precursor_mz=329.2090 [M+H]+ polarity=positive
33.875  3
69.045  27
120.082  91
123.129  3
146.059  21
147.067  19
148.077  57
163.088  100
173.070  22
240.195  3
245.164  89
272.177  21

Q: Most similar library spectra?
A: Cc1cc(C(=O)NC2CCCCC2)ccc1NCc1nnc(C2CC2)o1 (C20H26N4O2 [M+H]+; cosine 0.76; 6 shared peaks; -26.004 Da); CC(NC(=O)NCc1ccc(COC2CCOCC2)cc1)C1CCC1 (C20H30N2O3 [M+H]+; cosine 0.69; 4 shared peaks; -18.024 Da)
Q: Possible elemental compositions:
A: C17H24N6O (+1.7 ppm), C15H29N4O2P (-3.3 ppm), C11H26F2N6O3 (-5.2 ppm), C21H28O3 (-6.5 ppm), C18H29FO4 (-9.9 ppm); 26 CHNOPSFCl formulas within 10 ppm
Q: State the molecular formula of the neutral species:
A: C17H24N6O
Q: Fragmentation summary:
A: 245.164 C15H21N2O+, 173.070 C10H9N2O+, 163.088 C9H11N2O+, 148.077 C9H10NO+, 120.082 C8H10N+
Q: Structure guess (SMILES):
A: Cc1cc(C(=O)NC2CCCCC2)ccc1NCc1nnnn1C
Q: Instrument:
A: Bruker timsTOF Pro 2
Q: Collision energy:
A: 40 eV
Q: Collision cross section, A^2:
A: 249.0
